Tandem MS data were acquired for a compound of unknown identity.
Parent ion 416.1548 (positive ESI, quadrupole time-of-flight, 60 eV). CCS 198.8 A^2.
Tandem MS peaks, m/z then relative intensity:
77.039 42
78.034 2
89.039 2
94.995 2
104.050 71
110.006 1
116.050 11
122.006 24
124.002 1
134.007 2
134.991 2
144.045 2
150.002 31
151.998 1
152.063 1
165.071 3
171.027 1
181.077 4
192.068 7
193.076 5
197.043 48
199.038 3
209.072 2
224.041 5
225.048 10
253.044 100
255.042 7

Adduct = [M+H]+
Formula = C23H21N5OS
Smiles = s1cccc1-c1nn(-c2ccccc2)cc1C(=O)N1CCN(c2ccccn2)CC1
